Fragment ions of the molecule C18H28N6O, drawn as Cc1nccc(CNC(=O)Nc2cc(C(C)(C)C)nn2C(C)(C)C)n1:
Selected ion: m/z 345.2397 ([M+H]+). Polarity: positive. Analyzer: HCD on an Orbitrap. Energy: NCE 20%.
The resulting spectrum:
#Mass	abundance
124.0865	21.3
166.0972	100.0
196.1805	3.1
222.1599	72.2
